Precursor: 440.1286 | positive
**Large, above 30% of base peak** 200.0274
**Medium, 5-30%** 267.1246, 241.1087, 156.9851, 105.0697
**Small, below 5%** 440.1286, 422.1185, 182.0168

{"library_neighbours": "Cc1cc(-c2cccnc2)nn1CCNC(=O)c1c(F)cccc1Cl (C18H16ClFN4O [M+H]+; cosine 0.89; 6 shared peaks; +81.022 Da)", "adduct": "[M+H]+", "neutral_mass": "439.1211", "formula": "C22H19ClFN5O2", "fragments": "267.1246 C15H15N4O+; 241.1087 C13H13N4O+; 200.0274 C9H8ClFNO+; 156.9851 C7H3ClFO+; 105.0697 C8H9+", "groups": "amide, benzene ring, pyrazole, pyrimidine, aryl fluoride, aryl chloride", "smiles": "Cc1cccc(Cn2cnc3c(cnn3CCNC(=O)c3c(F)cccc3Cl)c2=O)c1", "instrument": "Orbitrap ID-X", "collision_energy": "30% (normalized)"}
